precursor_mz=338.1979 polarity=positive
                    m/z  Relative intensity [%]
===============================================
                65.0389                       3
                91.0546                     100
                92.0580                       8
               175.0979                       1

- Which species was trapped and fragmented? [M+H]+
- Exact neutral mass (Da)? 337.1903
- Which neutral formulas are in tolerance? C19H23N5O (+1.1 ppm), C16H24FN5O2 (-2.3 ppm), C12H28N5O4P (+8.1 ppm), C19H28FNOS (+9.1 ppm), C16H33ClNO2P (-9.3 ppm); 24 CHNOPSFCl formulas within 10 ppm
- Molecular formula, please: C19H23N5O
- Major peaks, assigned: 91.0546 C7H7+
- Functional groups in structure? amide, tertiary amine, benzene ring, pyridine, pyrazole
- Output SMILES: Cc1nn(C)c2ncc(NC(=O)C(C)N(C)Cc3ccccc3)cc12
- Which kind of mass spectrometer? Bruker timsTOF Pro 2
- Energy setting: 60 eV
- Collision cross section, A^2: 191.5
